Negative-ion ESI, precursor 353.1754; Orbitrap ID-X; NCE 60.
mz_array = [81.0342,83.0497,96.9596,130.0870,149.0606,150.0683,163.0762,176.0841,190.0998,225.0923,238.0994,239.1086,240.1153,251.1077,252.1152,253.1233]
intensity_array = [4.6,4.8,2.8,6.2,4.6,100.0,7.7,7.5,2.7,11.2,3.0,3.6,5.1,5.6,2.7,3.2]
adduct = [M-H]-
neutral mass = 354.1831
formula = C22H26O4
fragments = 251.1077 C17H15O2-; 240.1153 C16H16O2-; 225.0923 C15H13O2-; 176.0841 C11H12O2-; 163.0762 C10H11O2-; 150.0683 C9H10O2-; 149.0606 C9H9O2-; 83.0497 C5H7O-
